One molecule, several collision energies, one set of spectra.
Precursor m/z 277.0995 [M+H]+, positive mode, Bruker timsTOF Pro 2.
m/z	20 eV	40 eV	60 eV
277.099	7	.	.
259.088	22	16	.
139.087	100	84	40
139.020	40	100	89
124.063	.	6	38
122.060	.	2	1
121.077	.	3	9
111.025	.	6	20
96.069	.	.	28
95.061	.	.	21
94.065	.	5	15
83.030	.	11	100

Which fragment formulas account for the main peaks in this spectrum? 259.088 C14H12FN2O2+, 139.020 C7H4FO2+, 124.063 C6H8N2O+, 111.025 C6H4FO+, 96.069 C5H8N2+, 95.061 C5H7N2+, 94.065 C6H8N+, 83.030 C5H4F+
Empirical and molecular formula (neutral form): C14H13FN2O3
Elucidated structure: c1cc(C(=O)Nc2cc(C)cnc2OC)c(F)cc1O
Common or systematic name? 2-fluoro-4-hydroxy-N-(2-methoxy-5-methylpyridin-3-yl)benzamide
